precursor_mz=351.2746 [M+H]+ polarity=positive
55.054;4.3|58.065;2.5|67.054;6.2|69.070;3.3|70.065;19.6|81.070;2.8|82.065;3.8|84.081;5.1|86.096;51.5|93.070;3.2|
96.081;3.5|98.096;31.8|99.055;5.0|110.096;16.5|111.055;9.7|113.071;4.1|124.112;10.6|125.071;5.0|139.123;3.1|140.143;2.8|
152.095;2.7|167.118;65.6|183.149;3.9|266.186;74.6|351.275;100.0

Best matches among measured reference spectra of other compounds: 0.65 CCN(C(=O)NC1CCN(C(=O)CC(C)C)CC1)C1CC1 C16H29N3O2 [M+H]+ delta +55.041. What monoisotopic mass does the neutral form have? 350.2682. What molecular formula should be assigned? C19H34N4O2. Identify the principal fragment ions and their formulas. 266.186 C14H24N3O2+, 167.118 C9H15N2O+, 86.096 C5H12N+. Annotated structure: CN1C2CCC1CN(C(=O)C(=O)NCC(C)(C)N1CCCCC1)CC2. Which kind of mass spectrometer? Orbitrap ID-X. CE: merged NCE 20/45/60.
